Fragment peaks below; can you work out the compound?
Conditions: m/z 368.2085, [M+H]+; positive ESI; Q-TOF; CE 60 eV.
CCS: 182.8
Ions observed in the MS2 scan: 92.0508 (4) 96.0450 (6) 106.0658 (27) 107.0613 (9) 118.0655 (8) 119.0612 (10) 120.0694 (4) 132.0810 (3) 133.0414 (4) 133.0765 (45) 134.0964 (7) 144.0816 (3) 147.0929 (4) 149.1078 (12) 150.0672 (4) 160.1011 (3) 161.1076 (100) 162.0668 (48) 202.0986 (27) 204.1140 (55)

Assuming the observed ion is [M+H]+, M is 368.2085 - 1.0073 = 367.2012 Da.
Elemental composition C20H25N5O2 (+1.1 ppm, RDBE 11), picked from 35 formulas within 10 ppm.
Identify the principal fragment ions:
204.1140 C11H14N3O+, loss of C9H12N2O
202.0986 C11H12N3O+, loss of C9H14N2O
162.0668 C8H8N3O+, loss of C12H18N2O
161.1076 C10H13N2+, loss of C10H13N3O2
149.1078 C9H13N2+, loss of C11H13N3O2
133.0765 C8H9N2+, loss of C12H17N3O2
106.0658 C7H8N+, loss of C13H18N4O2
Which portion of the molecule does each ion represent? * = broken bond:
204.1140 *C(=O)NCc1ccc(N2CCCC2)nc1
202.0986 *C(=O)NCc1ccc(N2CCCC2)nc1
161.1076 *Cc1ccc(N2CCCC2)nc1
149.1078 *c1ccc(N2CCCC2)nc1
Answer: C20H25N5O2, O=C(NCc1ccc(N2CCCC2)nc1)N1CCC(Oc2cccnc2)C1
